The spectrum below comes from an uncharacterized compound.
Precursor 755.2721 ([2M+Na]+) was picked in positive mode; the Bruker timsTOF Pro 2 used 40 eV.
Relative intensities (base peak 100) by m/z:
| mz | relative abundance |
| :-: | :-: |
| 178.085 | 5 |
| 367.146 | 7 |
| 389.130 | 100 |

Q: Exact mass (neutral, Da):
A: 366.1403
Q: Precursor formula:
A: C30H42F6N4NaO10+
Q: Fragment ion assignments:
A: 178.085 C8H13NNaO2+
Q: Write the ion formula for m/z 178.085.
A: C8H13NNaO2+
Q: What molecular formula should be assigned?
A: C15H21F3N2O5
Q: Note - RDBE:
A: 5
Q: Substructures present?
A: carboxylic acid, amide, lactam, trifluoromethyl
Q: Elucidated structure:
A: O=C(O)CCN(CC1CCCO1)C(=O)C1CC(=O)N(CC(F)(F)F)C1
